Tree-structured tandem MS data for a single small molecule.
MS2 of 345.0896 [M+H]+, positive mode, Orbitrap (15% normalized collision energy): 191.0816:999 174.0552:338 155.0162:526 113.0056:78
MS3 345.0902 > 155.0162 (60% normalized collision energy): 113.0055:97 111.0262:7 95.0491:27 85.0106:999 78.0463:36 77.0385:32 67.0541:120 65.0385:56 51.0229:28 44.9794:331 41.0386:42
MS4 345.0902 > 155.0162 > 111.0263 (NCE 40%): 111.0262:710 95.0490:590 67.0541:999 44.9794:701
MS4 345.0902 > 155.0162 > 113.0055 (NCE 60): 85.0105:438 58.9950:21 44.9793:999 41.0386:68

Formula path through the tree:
C17H17N2O4S+ -(C10H10N2O2)-> C7H7O2S+ -(CO2)-> C6H7S+
C17H17N2O4S+ -(C10H10N2O2)-> C7H7O2S+ -(C2H2O)-> C5H5OS+
Formula	C17H16N2O4S
Smiles	O=C(O)CC(NC(=O)c1ccc2c(c1)CCC(=O)N2)c1cccs1
